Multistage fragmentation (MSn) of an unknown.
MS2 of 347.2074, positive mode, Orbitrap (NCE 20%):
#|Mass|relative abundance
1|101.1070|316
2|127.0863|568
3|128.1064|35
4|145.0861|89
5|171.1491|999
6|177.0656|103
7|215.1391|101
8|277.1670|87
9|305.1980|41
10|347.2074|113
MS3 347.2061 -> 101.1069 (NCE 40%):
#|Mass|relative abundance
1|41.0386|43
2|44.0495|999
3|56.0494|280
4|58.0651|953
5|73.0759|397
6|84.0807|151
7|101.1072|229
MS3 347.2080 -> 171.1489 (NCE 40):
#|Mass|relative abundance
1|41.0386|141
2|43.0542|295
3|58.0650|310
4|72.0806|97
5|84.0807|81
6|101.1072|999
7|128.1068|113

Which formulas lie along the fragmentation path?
C18H27N4O3+ -(C13H14N2O3)-> C5H13N2+
C18H27N4O3+ -(C9H8N2O2)-> C9H19N2O+
So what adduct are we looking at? [M+H]+
From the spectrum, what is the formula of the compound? C18H26N4O3
Inferred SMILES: CC(=O)Nc1cccc(NC(=O)N2CCCN(C(=O)C(C)C)CC2)c1
